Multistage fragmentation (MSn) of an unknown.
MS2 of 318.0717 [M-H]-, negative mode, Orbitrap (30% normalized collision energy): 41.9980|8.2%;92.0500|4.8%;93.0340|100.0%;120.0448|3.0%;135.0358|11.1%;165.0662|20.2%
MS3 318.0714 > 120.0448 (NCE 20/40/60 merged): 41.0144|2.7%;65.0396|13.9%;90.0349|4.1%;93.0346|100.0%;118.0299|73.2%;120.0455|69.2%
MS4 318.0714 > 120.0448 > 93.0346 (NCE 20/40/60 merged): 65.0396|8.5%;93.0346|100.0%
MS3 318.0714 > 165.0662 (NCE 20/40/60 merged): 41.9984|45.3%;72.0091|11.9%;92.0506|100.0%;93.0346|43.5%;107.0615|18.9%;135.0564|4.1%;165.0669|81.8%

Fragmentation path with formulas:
C15H13FN3O2S- -(C8H7FN2OS)-> C7H6NO- -(CHN)-> C6H5O-
C15H13FN3O2S- -(C7H4FNS)-> C8H9N2O2-
Write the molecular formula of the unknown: C15H14FN3O2S. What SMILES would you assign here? O=C(COc1ccccc1)NNC(=S)Nc1ccc(F)cc1.
